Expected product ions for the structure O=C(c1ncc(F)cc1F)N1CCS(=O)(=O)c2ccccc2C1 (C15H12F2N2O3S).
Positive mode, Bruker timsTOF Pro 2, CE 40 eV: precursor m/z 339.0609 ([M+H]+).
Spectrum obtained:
141.0263 999 C6H3F2N2+
185.0524 731 C8H7F2N2O+
114.0152 679 C5H2F2N+
142.0109 580 C6H2F2NO+
160.0229 57
152.0210 55
Ion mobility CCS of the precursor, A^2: 166.8
